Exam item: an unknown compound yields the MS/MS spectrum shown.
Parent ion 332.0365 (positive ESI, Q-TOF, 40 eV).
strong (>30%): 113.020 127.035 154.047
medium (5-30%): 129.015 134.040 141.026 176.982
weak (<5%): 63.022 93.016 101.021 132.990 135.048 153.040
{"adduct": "[M+H-NH3]+", "formula": "C14H12F4N2O2S", "smiles": "NC(CNS(=O)(=O)c1cccc(F)c1F)c1ccc(F)cc1F"}
